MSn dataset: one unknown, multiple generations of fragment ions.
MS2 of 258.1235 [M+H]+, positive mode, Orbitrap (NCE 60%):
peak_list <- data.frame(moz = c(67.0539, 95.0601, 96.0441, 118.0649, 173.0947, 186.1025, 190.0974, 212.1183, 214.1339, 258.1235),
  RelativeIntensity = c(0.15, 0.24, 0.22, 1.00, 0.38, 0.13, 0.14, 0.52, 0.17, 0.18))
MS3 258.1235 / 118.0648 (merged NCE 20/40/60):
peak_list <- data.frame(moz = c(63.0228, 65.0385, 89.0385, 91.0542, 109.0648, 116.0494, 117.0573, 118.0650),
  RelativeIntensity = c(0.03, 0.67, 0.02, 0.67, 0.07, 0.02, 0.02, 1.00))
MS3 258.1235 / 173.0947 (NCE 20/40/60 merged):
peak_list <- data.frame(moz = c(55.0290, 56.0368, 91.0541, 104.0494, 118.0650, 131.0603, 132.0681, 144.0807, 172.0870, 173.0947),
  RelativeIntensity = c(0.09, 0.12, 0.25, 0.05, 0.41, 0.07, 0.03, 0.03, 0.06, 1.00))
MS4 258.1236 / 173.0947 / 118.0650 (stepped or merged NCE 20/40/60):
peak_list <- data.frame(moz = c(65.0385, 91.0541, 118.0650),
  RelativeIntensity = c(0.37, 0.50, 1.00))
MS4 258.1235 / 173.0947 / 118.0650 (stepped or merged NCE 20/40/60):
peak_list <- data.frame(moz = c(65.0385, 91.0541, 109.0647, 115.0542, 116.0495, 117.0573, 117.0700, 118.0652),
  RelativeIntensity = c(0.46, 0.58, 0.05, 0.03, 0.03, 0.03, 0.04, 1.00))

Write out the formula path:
C14H16N3O2+, minus C4H5O2 gives C10H11N3+
Which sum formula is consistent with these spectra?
C14H15N3O2
Please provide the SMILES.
c12nnc(-c3cccc(C)c3)n1CC(C(=O)O)CC2
